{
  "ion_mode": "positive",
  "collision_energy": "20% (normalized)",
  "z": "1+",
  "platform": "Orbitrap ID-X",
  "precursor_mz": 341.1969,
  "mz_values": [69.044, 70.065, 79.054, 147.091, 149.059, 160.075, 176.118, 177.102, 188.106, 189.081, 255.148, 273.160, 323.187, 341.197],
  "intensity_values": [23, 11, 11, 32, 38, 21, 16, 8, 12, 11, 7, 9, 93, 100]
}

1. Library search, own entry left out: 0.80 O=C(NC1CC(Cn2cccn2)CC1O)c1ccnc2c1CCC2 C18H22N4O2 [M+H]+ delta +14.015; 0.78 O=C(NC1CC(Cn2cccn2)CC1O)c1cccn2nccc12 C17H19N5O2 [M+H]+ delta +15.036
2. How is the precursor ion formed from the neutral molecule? [M+H]+
3. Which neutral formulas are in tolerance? C19H24N4O2 (-0.9 ppm), C11H26ClFN8O (-1.7 ppm), C14H24F4N4O (+2.9 ppm); 18 CHNOPSFCl formulas within 5 ppm
4. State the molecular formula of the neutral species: C19H24N4O2
5. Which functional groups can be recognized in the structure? amide, alcohol, pyridine, pyrazole
6. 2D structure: O=C(NC1CC(Cn2cccn2)CC1O)c1ccc(C2CCC2)nc1
